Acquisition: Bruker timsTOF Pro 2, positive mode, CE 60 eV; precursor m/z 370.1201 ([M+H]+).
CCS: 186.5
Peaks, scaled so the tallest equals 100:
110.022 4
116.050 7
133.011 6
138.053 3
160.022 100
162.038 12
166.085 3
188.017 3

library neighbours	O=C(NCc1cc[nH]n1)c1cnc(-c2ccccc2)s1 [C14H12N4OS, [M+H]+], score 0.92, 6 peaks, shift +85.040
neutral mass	369.1123
formula	C17H18F3N3OS
smiles	O=C(NC1CCN(CC(F)(F)F)CC1)c1cnc(-c2ccccc2)s1
